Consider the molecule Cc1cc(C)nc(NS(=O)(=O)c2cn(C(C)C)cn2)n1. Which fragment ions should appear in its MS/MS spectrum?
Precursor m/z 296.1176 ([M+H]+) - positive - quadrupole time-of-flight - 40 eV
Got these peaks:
69.0447 8 C3H5N2+
70.0650 11
87.0011 10 C2H3N2S+
109.0765 26 C6H9N2+
123.0792 7
124.0872 24 C6H10N3+
130.9914 100 C3H3N2O2S+
173.0383 55 C6H9N2O2S+
